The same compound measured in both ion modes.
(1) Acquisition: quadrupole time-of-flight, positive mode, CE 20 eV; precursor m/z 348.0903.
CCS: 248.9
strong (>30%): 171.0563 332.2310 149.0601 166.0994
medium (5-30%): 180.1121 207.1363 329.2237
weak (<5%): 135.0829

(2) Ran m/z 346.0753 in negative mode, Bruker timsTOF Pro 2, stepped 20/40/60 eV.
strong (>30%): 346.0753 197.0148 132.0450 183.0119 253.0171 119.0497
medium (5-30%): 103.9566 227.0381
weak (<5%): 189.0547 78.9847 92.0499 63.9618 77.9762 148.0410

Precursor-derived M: 347.0830 from 348.0903 as [M+H]+; 347.0826 from 346.0753 as [M-H]-.
{"formula": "C17H17NO5S", "fragments": "from the [M+H]+ precursor, 149.0601 C9H9O2+", "smiles": "O=C(CS(=O)(=O)Cc1cccc2c1OCCO2)Nc1ccccc1", "name": "2-[(2,3-dihydro-1,4-benzodioxin-5-yl)methanesulfonyl]-N-phenylacetamide"}
